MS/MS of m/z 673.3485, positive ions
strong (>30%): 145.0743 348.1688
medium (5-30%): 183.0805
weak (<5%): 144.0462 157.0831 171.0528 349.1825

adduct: [2M+Na]+
formula: C19H23N3O2
groups: urea; benzene ring; pyridine
smiles: C(=O)(NCCc1ccccn1)NC1CC(C)(C)Oc2ccccc21
name: 3-(2,2-dimethyl-3,4-dihydro-2H-1-benzopyran-4-yl)-1-[2-(pyridin-2-yl)ethyl]urea
instrument: Bruker timsTOF Pro 2
collision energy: 60 eV
ccs: 258.6
